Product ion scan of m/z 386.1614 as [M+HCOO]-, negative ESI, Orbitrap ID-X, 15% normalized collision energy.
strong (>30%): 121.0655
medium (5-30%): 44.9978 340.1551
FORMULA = C20H23NO4
PRECURSOR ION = C21H24NO6-
NEUTRAL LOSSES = CH2O2 (formic acid from the adduct) to 340.1551
SMILES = COC(=O)c1cccc(NC(=O)CCCOc2ccc(C)cc2C)c1
NAME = methyl 3-{[4-(2,4-dimethylphenoxy)butanoyl]amino}benzoate
